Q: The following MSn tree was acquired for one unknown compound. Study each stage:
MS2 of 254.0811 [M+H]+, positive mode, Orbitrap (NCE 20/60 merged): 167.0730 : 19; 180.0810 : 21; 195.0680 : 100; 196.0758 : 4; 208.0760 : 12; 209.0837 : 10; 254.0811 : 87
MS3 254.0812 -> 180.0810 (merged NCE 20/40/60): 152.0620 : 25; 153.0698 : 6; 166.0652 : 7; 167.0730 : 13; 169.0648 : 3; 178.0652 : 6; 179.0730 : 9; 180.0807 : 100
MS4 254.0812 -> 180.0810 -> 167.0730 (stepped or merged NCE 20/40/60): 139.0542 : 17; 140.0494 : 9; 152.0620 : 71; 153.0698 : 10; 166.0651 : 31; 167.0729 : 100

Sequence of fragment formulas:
C15H12NO3+ -(C2H2O3)-> C13H10N+ -(CH)-> C12H9N+
Neutral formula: C15H11NO3
Class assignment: Quinolines and derivatives / Benzoquinolines
Proposed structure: O=C(O)Cn1c2ccccc2c(=O)c2ccccc21
Can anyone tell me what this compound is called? Cridanimod
